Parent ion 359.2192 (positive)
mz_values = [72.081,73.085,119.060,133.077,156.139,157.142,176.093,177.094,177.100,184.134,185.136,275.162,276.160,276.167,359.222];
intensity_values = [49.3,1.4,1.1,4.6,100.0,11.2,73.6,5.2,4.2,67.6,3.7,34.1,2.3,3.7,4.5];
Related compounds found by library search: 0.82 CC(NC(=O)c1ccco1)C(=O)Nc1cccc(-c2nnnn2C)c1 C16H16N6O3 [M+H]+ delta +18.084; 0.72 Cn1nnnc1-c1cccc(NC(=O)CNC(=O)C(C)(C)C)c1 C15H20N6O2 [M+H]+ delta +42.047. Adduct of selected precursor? [M+H]+. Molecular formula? C18H26N6O2. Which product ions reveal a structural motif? 72.081 = valine immonium. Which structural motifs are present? amide, benzene ring. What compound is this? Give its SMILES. CC(C)CC(=O)NC(C(=O)Nc1cccc(-c2nnnn2C)c1)C(C)C. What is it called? 3-methyl-N-[3-(1-methyl-1H-1,2,3,4-tetrazol-5-yl)phenyl]-2-(3-methylbutanamido)butanamide. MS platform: Bruker timsTOF Pro 2. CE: 20 eV. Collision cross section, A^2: 186.5.
